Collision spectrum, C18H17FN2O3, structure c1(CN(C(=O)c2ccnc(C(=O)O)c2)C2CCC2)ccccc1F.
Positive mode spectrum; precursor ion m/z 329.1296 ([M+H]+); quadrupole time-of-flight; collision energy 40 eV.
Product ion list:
major [30-100%]:
109.0453 [C7H6F+]
moderate [5-30%]:
117.0577 [C8H7N+],130.0659,132.0814,186.0715 [C12H9FN+],200.0865,227.0989 [C14H12FN2+],240.0825 [C15H11FNO+]
minor [0-5%]:
104.0497 [C7H6N+],146.0842 [C9H10N2+],198.0723,200.0506
